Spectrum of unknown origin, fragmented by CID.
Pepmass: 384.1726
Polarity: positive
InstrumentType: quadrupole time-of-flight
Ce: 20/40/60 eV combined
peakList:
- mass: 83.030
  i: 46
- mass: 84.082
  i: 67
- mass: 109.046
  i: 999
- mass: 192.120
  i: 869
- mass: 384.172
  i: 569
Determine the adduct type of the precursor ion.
[M+H]+
Write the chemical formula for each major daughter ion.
192.120 C12H15FN+; 109.046 C7H6F+; 84.082 C5H10N+
Assign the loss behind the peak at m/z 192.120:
C9H8N2O3
Motif-indicating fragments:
109.046 = fluorobenzyl, 84.082 = tetrahydropyridinium (piperidine type)
Provide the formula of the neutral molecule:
C21H22FN3O3
Assigned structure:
O=C1COc2c(cccc2NC(=O)C2CCCCN2Cc2ccc(F)cc2)N1
